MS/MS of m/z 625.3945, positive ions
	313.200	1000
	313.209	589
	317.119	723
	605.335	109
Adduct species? [2M+H]+. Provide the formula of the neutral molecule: C18H24N4O. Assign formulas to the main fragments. 313.200 C18H25N4O+. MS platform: Bruker timsTOF Pro 2. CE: 20 eV. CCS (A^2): 239.0.
